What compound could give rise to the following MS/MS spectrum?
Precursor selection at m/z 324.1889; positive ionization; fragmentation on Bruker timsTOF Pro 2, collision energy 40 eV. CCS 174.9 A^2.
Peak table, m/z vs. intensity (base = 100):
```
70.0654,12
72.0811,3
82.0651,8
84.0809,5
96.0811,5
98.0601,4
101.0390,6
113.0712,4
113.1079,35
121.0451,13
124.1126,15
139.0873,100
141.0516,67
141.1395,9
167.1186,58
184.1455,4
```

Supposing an [M+H]+ ion, M works out to 324.1889 - 1.0073 = 323.1816 Da.
A 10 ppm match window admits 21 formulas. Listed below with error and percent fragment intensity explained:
C12H21N9O2 -0.6 ppm, 96%
C14H24F3N3O2 -1.4 ppm, 76%
C17H23F2N3O +2.2 ppm, 100%
C9H22FN9O3 -4.1 ppm, 76%
C16H25N3O4 -8.9 ppm, 77%
C17H23F2N3O was retained as the molecular formula: +2.2 ppm, RDBE 7, best fragment agreement.
Explaining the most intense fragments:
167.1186 C9H15N2O+, loss of C8H9F2N
141.1395 C8H17N2+, loss of C9H7F2NO
141.0516 C8H7F2+, loss of C9H17N3O
139.0873 C7H11N2O+, loss of C10H13F2N
124.1126 C8H14N+, loss of C9H10F2N2O
121.0451 C8H6F+, loss of C9H18FN3O
113.1079 C6H13N2+, loss of C11H11F2NO
82.0651 C5H8N+, loss of C12H16F2N2O
70.0654 C4H8N+, loss of C13H16F2N2O; pyrrolinium (proline/pyrrolidine immonium)
What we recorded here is N-[1-(2,4-difluorophenyl)ethyl]-[1,3'-bipyrrolidine]-1'-carboxamide, with formula C17H23F2N3O and SMILES C1CC(N2CCCC2)CN1C(=O)NC(C)c1ccc(F)cc1F.
